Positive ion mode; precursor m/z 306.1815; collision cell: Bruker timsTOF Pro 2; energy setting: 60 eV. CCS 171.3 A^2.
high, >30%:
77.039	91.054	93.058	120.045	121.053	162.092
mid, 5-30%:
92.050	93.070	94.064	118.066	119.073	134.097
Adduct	[M+H]+
Formula	C16H23N3O3
Smiles	Cc1cc(C(=O)N2CCCC(O)(C(N)=O)C2)c(C)n1C1CC1
Name	1-(1-cyclopropyl-2,5-dimethyl-1H-pyrrole-3-carbonyl)-3-hydroxypiperidine-3-carboxamide
